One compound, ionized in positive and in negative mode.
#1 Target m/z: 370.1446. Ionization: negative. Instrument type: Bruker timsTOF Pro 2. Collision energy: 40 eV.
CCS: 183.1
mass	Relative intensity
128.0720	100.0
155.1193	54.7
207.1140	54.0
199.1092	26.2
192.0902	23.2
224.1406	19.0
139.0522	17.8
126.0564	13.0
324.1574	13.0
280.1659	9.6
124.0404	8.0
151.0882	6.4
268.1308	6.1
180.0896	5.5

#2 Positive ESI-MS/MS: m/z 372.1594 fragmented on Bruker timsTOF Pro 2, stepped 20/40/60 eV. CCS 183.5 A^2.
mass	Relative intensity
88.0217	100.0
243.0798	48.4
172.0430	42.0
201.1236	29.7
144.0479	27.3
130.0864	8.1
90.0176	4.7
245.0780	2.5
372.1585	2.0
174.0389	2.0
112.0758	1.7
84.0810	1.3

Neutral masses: 371.1519 from 370.1446 as [M-H]-, 371.1521 from 372.1594 as [M+H]+.
FORMULA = C16H25N3O5S
FRAGMENTS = from the [M+H]+ precursor, 243.0798 C10H15N2O3S+; 201.1236 C9H17N2O3+; 172.0430 C7H10NO2S+; 144.0479 C6H10NOS+; 88.0217 C3H6NS+
SMILES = CCC(=O)N1CSCC1C(=O)N(C)CC(=O)N1CCCC(C(=O)O)C1
